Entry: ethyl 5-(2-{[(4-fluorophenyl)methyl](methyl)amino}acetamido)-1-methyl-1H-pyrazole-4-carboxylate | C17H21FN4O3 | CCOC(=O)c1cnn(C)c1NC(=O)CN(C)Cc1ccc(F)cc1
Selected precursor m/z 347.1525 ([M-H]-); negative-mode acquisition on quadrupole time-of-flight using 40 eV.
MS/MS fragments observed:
96.0571 (41), 139.0389 (16), 140.0467 (62), 164.0471 (23), 168.0781 (100), 177.0413 (8), 220.0894 (7), 347.1544 (9)
